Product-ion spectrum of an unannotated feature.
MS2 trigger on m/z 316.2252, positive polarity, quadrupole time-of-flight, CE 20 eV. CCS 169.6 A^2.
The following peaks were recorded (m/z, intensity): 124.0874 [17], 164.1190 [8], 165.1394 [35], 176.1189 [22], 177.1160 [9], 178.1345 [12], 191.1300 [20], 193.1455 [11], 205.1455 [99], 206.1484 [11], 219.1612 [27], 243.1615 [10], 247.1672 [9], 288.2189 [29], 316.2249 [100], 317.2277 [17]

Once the [M+H]+ adduct is accounted for, M = 316.2252 - 1.0073 = 315.2179 Da.
For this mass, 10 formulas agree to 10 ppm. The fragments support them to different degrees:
C13H26FN7O -1.2 ppm, 31%
C16H25N7 +2.5 ppm, 89%
C15H29N3O4 +6.7 ppm, 27%
The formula C16H25N7 best accounts for the observed fragments, at +2.5 ppm and RDBE 8.
The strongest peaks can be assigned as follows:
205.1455 C11H17N4+, loss of C5H9N3
193.1455 C10H17N4+, loss of C6H9N3
191.1300 C10H15N4+, loss of C6H11N3
178.1345 C10H16N3+, loss of C6H10N4
177.1160 C9H13N4+, loss of C7H13N3
176.1189 C10H14N3+, loss of C6H12N4
124.0874 C6H10N3+, loss of C10H16N4
Likely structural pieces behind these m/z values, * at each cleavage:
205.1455 *CN1CCCC1c1ccc(N(C)C)nn1
193.1455 *C1CCCN1Cc1c(C)nnn1CC
191.1300 *N1CCCC1c1ccc(N(C)C)nn1
178.1345 *CCCC(*)c1ccc(N(C)C)nn1
We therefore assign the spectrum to CCn1nnc(C)c1CN1CCCC1c1ccc(N(C)C)nn1, a compound of formula C16H25N7.
